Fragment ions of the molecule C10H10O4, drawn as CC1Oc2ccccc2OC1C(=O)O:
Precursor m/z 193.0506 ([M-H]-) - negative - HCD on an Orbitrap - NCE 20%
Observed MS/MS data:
108.0212 71
109.0290 22
149.0601 100
193.0498 5
